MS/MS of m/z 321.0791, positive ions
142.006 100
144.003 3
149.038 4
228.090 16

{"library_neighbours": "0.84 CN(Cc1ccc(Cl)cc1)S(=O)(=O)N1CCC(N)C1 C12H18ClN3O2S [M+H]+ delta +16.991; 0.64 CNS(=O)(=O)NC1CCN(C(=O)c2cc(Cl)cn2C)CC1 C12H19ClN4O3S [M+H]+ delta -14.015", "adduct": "[M+H]+", "formula": "C11H17ClN4O3S", "fragments": "228.090 C10H15ClN3O+; 149.038 C4H9N2O2S+; 142.006 C6H5ClNO+", "smiles": "CNS(=O)(=O)N1CCN(C(=O)c2cc(Cl)cn2C)CC1", "instrument": "Bruker timsTOF Pro 2", "collision_energy": "20 eV", "ccs": "165.8"}
